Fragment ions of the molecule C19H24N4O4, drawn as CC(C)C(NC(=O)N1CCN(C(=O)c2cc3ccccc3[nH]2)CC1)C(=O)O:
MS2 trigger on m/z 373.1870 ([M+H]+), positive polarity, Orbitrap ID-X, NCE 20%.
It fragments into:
strong (>30%): 87.0916 144.0444 184.1444 212.1394 230.1287 327.1814
medium (5-30%): 72.0807 113.0709 228.1343 256.1078
weak (<5%): 274.1185 355.1758 373.1869
